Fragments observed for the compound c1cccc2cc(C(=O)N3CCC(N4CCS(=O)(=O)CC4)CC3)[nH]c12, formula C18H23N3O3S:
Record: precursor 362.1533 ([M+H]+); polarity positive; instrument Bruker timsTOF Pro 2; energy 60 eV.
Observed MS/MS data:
84.082   0.03 = C5H10N+
89.039   0.52
116.050   0.57 = C8H6N+
130.066   0.27
144.045   1.00 = C9H6NO+
174.059   0.05 = C7H12NO2S+
Ion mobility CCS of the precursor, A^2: 185.8
